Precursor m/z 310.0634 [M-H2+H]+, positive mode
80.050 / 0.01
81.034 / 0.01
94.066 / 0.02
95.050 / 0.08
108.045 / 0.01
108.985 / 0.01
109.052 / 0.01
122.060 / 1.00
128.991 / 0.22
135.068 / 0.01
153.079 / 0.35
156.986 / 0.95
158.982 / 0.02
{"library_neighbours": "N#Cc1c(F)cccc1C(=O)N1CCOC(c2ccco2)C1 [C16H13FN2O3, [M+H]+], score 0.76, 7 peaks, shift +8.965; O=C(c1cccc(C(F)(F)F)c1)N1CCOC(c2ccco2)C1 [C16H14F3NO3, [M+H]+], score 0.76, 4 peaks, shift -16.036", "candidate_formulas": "C8H17N5O4S2 (-1.4 ppm), C15H15ClFNO3 (-2.2 ppm), C8H12ClF2N7O2 (+2.8 ppm), C10H11FN7O2P (+7.0 ppm); 61 CHNOPSFCl formulas within 10 ppm", "formula": "C15H15ClFNO3", "precursor_ion": "C15H14ClFNO3+", "fragments": "156.986 C7H3ClFO+, 153.079 C8H11NO2+, 122.060 C7H8NO+", "groups": "amide, alcohol, benzene ring, furan, aryl fluoride, aryl chloride", "smiles": "Cc1ccc(CN(CCO)C(=O)c2cc(F)ccc2Cl)o1", "instrument": "Bruker timsTOF Pro 2", "collision_energy": "40 eV", "ccs": "163.9"}
